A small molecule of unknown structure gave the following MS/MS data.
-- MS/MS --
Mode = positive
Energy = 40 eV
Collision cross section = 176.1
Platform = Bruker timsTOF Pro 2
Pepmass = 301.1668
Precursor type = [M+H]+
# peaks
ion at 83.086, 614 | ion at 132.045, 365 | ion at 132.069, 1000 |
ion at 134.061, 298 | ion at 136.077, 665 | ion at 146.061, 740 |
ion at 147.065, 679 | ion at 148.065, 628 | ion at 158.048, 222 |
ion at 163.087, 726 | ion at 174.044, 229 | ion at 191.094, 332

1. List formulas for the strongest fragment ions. 191.094 C9H11N4O+, 158.048 C9H6N2O+, 83.086 C6H11+
2. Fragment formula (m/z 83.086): C6H11+
3. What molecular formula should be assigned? C16H20N4O2
4. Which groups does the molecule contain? amide; methoxy; benzene ring
5. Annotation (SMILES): C=C(C)CC(C)C(=O)Nc1cn(-c2cccc(OC)c2)nn1
